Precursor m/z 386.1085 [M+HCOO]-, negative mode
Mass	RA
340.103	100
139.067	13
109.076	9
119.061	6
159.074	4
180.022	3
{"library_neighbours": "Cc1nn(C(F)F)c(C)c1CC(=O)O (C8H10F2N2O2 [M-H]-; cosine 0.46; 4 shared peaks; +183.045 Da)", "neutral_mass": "341.1106", "formula": "C16H18ClF2N3O", "neutral_losses": "CH2O2 (formic acid from the adduct) to 340.103", "groups": "amide, benzene ring, pyrazole, aryl chloride", "smiles": "Cc1nn(C(F)F)c(C)c1CC(=O)NC(C)c1ccc(Cl)cc1", "instrument": "Bruker timsTOF Pro 2", "collision_energy": "20/40/60 eV combined", "ccs": "200.0"}
